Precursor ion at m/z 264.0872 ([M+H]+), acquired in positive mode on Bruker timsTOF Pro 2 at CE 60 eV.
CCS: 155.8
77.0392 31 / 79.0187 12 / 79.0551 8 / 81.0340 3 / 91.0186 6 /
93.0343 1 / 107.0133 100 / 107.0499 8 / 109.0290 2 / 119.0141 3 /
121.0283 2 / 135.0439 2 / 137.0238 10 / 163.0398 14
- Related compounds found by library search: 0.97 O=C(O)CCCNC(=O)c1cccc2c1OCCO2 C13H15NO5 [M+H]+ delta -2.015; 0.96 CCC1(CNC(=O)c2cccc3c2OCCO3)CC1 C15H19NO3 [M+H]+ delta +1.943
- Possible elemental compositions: C9H9F4N5 (+2.0 ppm), C13H13NO5 (+2.1 ppm), C6H11ClFN9 (-4.1 ppm), C7H14N5O4P (+6.0 ppm), C12H14N3O2P (-9.3 ppm); 19 CHNOPSFCl formulas within 10 ppm
- Proposed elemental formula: C13H13NO5
- Main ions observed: 163.0398 C9H7O3+, 137.0238 C7H5O3+, 107.0499 C7H7O+, 107.0133 C6H3O2+, 91.0186 C6H3O+, 79.0551 C6H7+, 79.0187 C5H3O+, 77.0392 C6H5+
- Groups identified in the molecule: carboxylic acid; amide; benzene ring
- Structural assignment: O=C(NC1(C(=O)O)CC1)c1cccc2c1OCCO2
